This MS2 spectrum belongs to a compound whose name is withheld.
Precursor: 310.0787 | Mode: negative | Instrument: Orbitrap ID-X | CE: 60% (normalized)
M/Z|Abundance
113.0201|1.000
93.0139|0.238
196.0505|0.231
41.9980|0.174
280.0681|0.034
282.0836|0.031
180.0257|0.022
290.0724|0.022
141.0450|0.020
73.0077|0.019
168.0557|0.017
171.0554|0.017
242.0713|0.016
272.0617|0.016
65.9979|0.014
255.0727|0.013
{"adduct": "[M-H]-", "fragments": "282.0836 C16H10F2N3-; 196.0505 C11H6N3O-; 113.0201 C6H3F2-; 93.0139 C6H2F-; 41.9980 CNO-", "neutral_losses": "CO (carbon monoxide) to 282.0836", "formula": "C17H11F2N3O", "smiles": "O=C(Nc1cnc(-c2ccccc2)nc1)c1ccc(F)c(F)c1"}
